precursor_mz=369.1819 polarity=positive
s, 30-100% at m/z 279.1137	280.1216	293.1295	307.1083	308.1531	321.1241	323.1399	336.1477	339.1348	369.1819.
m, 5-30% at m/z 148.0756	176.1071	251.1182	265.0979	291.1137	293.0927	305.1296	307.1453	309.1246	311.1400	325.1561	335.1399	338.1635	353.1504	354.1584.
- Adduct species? [M+H]+
- From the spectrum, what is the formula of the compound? C21H24N2O4
- What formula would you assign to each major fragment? 339.1348 C19H19N2O4+; 336.1477 C20H20N2O3+; 307.1083 C18H15N2O3+; 293.1295 C18H17N2O2+; 280.1216 C17H16N2O2+
- Write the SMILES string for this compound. CCOc1ccc(-c2cn(C)nc2-c2cc(OC)c(OC)c(OC)c2)cc1
- What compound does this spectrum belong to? Tubulin inhibitor 1
- MS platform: Orbitrap ID-X
- Collision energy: NCE 45%
